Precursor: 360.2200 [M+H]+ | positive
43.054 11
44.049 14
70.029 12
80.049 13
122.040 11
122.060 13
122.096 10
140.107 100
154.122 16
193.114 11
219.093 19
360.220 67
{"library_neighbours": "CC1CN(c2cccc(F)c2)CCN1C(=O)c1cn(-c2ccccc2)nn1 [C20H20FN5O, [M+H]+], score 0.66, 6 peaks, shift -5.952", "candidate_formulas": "C18H33NO4S (-0.9 ppm), C16H27F2N5O2 (-1.6 ppm), C19H26FN5O (+1.6 ppm); 14 CHNOPSFCl formulas within 5 ppm", "formula": "C19H26FN5O", "smiles": "CC(C)CCn1cc(C(=O)N2CCN(c3cccc(F)c3)CC2C)nn1", "instrument": "Orbitrap ID-X, MSn scans merged into one pseudo-MS2", "collision_energy": "stepped or merged NCE 15/20/40/60"}
